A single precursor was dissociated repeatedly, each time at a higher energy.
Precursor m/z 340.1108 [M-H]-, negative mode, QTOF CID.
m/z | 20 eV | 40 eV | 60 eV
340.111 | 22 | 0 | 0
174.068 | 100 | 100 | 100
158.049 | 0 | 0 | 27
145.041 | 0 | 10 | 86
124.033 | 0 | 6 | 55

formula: C18H16FN3O3
smiles: c1cccc2c(=O)[nH]c(CNC(=O)Cc3cc(F)ccc3OC)nc12
